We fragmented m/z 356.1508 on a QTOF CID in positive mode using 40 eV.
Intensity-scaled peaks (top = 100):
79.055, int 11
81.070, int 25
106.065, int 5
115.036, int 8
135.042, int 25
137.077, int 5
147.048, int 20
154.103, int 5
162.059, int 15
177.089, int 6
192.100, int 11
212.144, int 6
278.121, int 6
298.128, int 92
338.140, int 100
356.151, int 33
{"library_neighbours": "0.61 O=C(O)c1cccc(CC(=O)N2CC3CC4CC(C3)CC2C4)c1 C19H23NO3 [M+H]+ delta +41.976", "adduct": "[M+H]+", "formula": "C15H24F3NO3S", "fragments": "338.140 C15H23F3NO2S+; 162.059 C6H12NO2S+; 147.048 C6H11O2S+; 135.042 C6H6F3+; 81.070 C6H9+", "groups": "sulfone; alcohol; tertiary amine; piperidine; trifluoromethyl", "smiles": "C1CC(O)(CN2CCC(C(F)(F)F)C3(CCC3)C2)CCS1(=O)=O"}
